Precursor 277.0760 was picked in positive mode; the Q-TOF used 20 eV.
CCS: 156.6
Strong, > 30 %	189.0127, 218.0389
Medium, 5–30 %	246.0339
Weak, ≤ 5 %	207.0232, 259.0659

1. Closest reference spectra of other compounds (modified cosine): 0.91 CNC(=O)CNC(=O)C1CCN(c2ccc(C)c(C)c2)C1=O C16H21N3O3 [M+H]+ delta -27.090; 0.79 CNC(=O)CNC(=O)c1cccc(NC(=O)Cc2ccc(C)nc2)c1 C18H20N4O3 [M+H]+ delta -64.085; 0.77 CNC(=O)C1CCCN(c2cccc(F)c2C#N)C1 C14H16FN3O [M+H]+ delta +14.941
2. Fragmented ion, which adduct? [M+H]+
3. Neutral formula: C12H12N4O2S
4. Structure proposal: C(=O)(CNC(=O)c1csc(-c2ccccn2)n1)NC
